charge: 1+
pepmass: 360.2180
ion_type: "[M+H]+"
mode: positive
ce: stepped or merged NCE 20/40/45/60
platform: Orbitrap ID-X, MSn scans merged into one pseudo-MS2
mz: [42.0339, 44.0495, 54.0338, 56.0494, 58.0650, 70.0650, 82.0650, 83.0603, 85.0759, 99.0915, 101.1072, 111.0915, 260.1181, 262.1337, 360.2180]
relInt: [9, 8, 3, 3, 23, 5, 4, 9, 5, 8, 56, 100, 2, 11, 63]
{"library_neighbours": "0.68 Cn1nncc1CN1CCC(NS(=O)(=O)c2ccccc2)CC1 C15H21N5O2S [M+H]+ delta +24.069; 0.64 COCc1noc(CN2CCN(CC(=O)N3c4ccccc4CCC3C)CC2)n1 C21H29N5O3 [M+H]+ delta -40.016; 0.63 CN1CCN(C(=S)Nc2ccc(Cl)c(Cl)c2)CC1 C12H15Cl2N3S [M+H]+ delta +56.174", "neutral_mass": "359.2110", "formula": "C22H25N5", "fragments": "111.0915 C6H11N2+, 101.1072 C5H13N2+, 58.0650 C3H8N+", "smiles": "CN1CCN(C=Nc2nc3c(c(-c4ccccc4)c2C#N)CCCC3)CC1"}
